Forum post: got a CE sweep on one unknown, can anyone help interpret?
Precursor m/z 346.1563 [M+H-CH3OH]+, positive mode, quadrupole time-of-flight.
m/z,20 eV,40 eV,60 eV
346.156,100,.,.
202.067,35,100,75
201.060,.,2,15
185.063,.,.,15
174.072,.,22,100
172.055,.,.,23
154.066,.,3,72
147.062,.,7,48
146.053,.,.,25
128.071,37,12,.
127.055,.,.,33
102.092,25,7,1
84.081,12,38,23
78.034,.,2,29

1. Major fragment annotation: 128.071 C6H10NO2+, 84.081 C5H10N+, 78.034 C5H4N+
2. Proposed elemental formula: C22H23N3O3
3. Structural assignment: COc1ccccc1Cn1cnc2cc(C(=O)N3CC4C(CO)C4C3)ccc21
